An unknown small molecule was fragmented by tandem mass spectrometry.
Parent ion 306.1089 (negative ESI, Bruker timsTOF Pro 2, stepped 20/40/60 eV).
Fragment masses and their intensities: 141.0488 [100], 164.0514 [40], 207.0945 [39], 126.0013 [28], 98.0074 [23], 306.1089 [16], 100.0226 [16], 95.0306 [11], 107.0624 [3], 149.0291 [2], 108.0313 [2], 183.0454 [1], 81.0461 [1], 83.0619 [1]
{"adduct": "[M-H]-", "formula": "C15H18FN3OS", "name": "1-[(1R)-1-(4-fluorophenyl)ethyl]-3-[1-(2-methyl-1,3-thiazol-5-yl)ethyl]urea", "smiles": "Cc1ncc(C(C)NC(=O)NC(C)c2ccc(F)cc2)s1"}
